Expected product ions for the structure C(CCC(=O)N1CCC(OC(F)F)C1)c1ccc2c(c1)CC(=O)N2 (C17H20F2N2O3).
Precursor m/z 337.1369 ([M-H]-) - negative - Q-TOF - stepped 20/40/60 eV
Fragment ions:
> 30 % at m/z 269.1302	337.1372.
5–30 % at m/z 145.0536	146.0614	158.0618.
≤ 5 % at m/z 200.0719.
Ion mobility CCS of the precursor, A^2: 170.3
